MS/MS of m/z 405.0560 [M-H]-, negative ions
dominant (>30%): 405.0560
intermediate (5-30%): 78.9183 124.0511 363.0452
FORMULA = C17H19BrN4O3
DIAGNOSTIC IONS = 78.9183 = bromide
SMILES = COc1ccc(Br)c(C(=O)N2CCC(n3cc(NC(C)=O)cn3)C2)c1
INSTRUMENT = Orbitrap ID-X
COLLISION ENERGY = NCE 20
